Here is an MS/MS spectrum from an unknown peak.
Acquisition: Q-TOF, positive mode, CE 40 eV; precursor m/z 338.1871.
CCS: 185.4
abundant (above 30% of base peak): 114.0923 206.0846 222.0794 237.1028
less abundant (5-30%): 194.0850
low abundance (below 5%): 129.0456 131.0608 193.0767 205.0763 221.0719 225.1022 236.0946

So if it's [M+H]+, the molecule itself is 338.1871 - 1.0073 = 337.1798 Da.
Formula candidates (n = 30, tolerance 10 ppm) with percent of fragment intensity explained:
C20H23N3O2 +2.4 ppm, 100%
C12H24F5N3O2 +2.8 ppm, 66%
C10H21F2N9O2 +3.5 ppm, 59%
C12H27N5O4S +4.3 ppm, 99%
C13H20FN9O +6.9 ppm, 99%
Coverage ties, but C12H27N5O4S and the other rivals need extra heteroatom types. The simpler C20H23N3O2 is right (+2.4 ppm; RDBE 11).
Working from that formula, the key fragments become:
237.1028 C15H13N2O+, loss of C5H11NO
225.1022 C14H13N2O+, loss of C6H11NO
222.0794 C14H10N2O+, loss of C6H14NO
206.0846 C14H10N2+, loss of C6H14NO2
194.0850 C13H10N2+, loss of C7H14NO2
193.0767 C13H9N2+, loss of C7H15NO2
114.0923 C6H12NO+, loss of C14H12N2O
Proposed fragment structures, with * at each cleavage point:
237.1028 *Cc1nc2ccccc2n1-c1ccc(OC)cc1
225.1022 *c1nc2ccccc2n1-c1ccc(OC)cc1
222.0794 *c1nc2ccccc2n1-c1ccc(OC)cc1
206.0846 *Cc1nc2ccccc2n1-c1ccc(*)cc1
These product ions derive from c1cc(OC)ccc1-n1c(CN2CCOCC2C)nc2ccccc21, molecular formula C20H23N3O2.
